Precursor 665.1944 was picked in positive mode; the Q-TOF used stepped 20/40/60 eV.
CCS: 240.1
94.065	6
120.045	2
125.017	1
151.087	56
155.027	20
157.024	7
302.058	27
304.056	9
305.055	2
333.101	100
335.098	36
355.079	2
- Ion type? [2M+H]+
- Neutral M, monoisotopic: 332.0928
- Which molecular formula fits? C17H17ClN2O3
- Ring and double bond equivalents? 10
- Key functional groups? amide, methoxy, benzene ring, aryl chloride
- Which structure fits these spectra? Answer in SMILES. CNC(=O)c1cccc(NC(=O)Cc2cc(Cl)ccc2OC)c1
